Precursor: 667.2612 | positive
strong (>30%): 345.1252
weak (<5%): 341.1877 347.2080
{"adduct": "[2M+Na]+", "neutral_mass": "322.1351", "formula": "C16H22N2O3S", "instrument": "Bruker timsTOF Pro 2", "collision_energy": "20 eV", "ccs": "249.7"}
